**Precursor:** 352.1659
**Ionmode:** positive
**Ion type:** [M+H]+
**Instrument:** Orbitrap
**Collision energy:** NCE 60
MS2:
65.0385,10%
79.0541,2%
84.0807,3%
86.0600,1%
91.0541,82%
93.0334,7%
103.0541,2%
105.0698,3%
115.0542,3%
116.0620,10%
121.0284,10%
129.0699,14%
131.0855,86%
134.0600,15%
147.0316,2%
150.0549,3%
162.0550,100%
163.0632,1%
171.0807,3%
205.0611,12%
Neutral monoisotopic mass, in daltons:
351.1583
Which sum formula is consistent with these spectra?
C20H21N3O3
Note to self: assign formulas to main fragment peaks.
162.0550 C9H8NO2+; 134.0600 C8H8NO+; 131.0855 C10H11+; 129.0699 C10H9+; 91.0541 C7H7+
Functional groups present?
urea; benzene ring
Compound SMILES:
Cn1c(=O)oc2ccc(CNC(=O)NCC3CC3c3ccccc3)cc21
